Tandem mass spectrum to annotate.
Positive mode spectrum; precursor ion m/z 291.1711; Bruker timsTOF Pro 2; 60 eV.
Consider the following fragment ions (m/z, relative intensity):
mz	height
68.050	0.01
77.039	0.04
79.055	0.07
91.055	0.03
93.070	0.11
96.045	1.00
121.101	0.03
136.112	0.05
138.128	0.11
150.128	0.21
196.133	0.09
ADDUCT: [M+H]+
FORMULA: C16H22N2O3
NAME: 1-{4-azatricyclo[5.2.1.0,2,6]decan-4-yl}-2-[(5-methyl-1,3-oxazol-2-yl)methoxy]ethan-1-one
SMILES: Cc1cnc(COCC(=O)N2CC3C4CCC(C4)C3C2)o1
